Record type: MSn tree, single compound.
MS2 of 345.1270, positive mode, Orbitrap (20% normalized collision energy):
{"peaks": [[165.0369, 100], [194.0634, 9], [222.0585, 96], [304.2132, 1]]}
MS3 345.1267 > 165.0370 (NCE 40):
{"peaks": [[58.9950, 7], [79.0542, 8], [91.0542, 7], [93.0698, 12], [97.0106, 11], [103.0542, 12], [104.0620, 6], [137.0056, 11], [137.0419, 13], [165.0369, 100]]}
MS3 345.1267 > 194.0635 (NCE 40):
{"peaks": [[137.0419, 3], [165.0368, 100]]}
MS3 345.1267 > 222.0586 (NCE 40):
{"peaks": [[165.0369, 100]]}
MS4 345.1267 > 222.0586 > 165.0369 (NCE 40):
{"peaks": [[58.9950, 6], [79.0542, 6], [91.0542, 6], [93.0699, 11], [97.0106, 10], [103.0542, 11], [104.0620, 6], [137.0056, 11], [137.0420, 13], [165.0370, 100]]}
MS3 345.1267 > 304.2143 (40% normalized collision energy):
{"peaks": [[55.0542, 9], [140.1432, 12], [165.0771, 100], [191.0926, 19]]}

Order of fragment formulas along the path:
C18H21N2O3S+ -(C9H12N2O2)-> C9H9OS+
C18H21N2O3S+ -(C8H9NO2)-> C10H12NOS+
C18H21N2O3S+ -(C7H9NO)-> C11H12NO2S+ -(C2H3NO)-> C9H9OS+
Precursor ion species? [M+H]+
Elemental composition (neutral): C18H20N2O3S
Top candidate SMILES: COc1cccc(NC(=O)CNC(=O)c2cc3c(s2)CCCC3)c1
